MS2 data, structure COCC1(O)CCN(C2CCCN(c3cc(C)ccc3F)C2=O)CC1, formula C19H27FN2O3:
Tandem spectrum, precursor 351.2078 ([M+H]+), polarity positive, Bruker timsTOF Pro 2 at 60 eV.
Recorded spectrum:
{"mz": [79.0549, 82.0656, 94.0657, 95.0731, 96.0812, 108.0813, 109.0456, 136.0562, 138.0716, 176.0874, 178.1031, 206.0980], "h": [8, 30, 20, 8, 10, 16, 9, 42, 16, 26, 100, 13]}
CCS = 186.7
